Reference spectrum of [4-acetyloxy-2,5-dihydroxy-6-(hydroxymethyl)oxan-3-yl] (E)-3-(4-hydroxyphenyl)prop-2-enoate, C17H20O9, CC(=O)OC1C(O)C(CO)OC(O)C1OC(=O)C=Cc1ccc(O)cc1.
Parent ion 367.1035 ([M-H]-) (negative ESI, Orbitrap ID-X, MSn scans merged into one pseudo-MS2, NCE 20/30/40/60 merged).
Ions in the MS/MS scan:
145.0295 = 100 C9H5O2-, 117.0345 = 98 C8H5O-, 119.0502 = 25 C8H7O-, 187.0397 = 18 C11H7O3-, 229.0498 = 17 C13H9O4-, 159.0451 = 11 C10H7O2-, 201.0552 = 10 C12H9O3-, 89.0396 = 10 C7H5-, 185.0605 = 8 C12H9O2-, 156.0580 = 7 C11H8O-, 163.0401 = 7 C9H7O3-, 130.0424 = 7 C9H6O-, 131.0502 = 6 C9H7O-, 158.0373 = 6 C10H6O2-, 157.0658 = 5, 59.0136 = 4 C2H3O2-, 289.0704 = 4 C15H13O6-, 116.0268 = 3 C8H4O-, 113.0245 = 3 C5H5O3-, 85.0293 = 3 C4H5O2-
